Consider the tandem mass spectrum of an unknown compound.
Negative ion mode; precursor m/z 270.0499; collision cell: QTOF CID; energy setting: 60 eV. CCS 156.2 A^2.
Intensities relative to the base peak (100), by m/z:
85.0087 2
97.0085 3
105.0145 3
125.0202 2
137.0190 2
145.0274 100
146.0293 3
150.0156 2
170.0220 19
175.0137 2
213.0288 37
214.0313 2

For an [M-H]- ion, the uncharged species has mass 270.0499 + 1.0073 = 271.0572 Da.
Of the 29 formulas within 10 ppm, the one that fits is C11H8F3N3O2 (+1.2 ppm, RDBE 8).
Main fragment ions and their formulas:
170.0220 C8H3F3N-, loss of C3H4N2O2
145.0274 C7H4F3-, loss of C4H3N3O2
Fragment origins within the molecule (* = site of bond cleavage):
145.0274 *c1cccc(C(F)(F)F)c1
Result: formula C11H8F3N3O2, SMILES Cc1noc(NC(=O)c2cccc(C(F)(F)F)c2)n1
